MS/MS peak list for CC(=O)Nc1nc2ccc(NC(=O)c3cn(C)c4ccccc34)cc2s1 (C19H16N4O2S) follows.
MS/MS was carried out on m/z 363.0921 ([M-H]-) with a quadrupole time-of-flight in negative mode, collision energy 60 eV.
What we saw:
Ion m/z;RelativeIntensity [%];annotation
135.002;15.1;
136.009;23.1;
137.017;34.9;
148.010;10.9;C7H4N2S-
158.035;14.9;
162.012;12.0;C7H4N3S-
163.021;17.1;
164.004;10.8;
219.057;30.4;
234.081;15.3;
239.029;48.9;
245.059;19.7;
246.068;32.4;
250.057;29.9;
260.082;20.7;
261.091;16.1;
267.061;9.8;
278.039;39.6;
279.048;100.0;
294.072;41.0;C16H12N3OS-
